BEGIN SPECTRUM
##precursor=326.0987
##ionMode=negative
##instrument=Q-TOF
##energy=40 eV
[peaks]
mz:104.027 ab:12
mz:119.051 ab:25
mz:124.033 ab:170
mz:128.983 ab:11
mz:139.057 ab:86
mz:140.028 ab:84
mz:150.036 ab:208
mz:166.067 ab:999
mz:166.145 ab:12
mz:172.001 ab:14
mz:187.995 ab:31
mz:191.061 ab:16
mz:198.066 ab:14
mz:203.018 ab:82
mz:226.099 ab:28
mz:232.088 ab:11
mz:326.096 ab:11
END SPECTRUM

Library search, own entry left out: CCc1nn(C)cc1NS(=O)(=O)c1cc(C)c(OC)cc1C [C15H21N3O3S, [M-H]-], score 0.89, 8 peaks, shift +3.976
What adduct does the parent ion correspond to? [M-H]-
MolecularFormula: C14H18FN3O3S
Which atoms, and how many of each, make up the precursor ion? C14H17FN3O3S-
Q: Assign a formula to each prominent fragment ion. 203.018 C8H8FO3S-; 140.028 C5H6N3S-; 139.057 C8H8FO-
What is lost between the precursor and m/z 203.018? C6H9N3
Groups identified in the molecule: methoxy, sulfonamide, benzene ring, pyrazole, aryl fluoride
SMILES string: CCc1nn(C)cc1NS(=O)(=O)c1ccc(OC)c(F)c1C
